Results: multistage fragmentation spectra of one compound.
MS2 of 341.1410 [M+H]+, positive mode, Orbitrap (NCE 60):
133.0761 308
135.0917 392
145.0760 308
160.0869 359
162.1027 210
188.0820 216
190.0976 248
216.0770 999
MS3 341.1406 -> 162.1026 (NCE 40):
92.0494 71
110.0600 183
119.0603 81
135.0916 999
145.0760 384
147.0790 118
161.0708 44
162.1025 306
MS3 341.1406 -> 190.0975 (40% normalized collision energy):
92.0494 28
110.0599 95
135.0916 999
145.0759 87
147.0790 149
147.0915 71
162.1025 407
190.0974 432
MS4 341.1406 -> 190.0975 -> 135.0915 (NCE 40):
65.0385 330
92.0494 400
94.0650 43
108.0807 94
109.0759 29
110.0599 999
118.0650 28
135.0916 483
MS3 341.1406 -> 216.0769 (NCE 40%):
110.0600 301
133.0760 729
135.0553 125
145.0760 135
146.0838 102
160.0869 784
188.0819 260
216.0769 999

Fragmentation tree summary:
C18H18FN4O2+ -(C9H6FNO2)-> C9H12N3+
C18H18FN4O2+ -(C8H6FNO)-> C10H12N3O+ -(C2HNO)-> C8H11N2+
C18H18FN4O2+ -(C7H8FN)-> C11H10N3O2+
formula	C18H17FN4O2
smiles	Cc1ccn2c(=O)c(NC(=O)Nc3ccc(C)c(F)c3)c(C)nc2c1
